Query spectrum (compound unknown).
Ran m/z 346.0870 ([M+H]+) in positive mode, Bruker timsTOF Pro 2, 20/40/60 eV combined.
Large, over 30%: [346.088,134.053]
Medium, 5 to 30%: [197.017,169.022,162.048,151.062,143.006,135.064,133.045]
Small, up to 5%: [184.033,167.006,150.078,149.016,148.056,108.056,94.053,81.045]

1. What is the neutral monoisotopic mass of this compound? 345.0793
2. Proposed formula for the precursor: C16H14ClFN5O+
3. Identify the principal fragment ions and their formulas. 169.022 C9H7ClF+; 150.078 C6H8N5+; 143.006 C7H5ClF+; 134.053 C9H7F+; 133.045 C9H6F+; 81.045 C4H5N2+
4. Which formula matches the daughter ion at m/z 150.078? C6H8N5+
5. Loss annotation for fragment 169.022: C7H7N5O
6. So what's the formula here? C16H13ClFN5O
7. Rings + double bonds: 12
8. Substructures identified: aniline nitrogen, benzene ring, pyrimidine, aryl fluoride, aryl chloride
9. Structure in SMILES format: CNc1cc(-c2noc(C3CC3c3c(F)cccc3Cl)n2)ncn1
10. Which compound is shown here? rac-6-{5-[(1R,2R)-2-(2-chloro-6-fluorophenyl)cyclopropyl]-1,2,4-oxadiazol-3-yl}-N-methylpyrimidin-4-amine
